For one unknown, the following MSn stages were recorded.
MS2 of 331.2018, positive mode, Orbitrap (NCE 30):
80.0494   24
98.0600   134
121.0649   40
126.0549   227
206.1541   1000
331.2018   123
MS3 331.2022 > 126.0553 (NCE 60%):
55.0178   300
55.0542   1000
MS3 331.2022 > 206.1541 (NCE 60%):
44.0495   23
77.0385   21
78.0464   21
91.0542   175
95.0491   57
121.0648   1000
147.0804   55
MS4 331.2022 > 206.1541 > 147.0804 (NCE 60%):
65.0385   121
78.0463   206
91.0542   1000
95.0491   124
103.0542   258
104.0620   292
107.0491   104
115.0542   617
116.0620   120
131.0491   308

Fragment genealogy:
C19H27N2O3+ -(C13H19NO)-> C6H8NO2+
C19H27N2O3+ -(C6H7NO2)-> C13H20NO+ -(C3H9N)-> C10H11O+
{"adduct": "[M+H]+", "formula": "C19H26N2O3", "smiles": "COc1ccc(CC2CCCN(C(=O)C3CCNC(=O)C3)C2)cc1"}
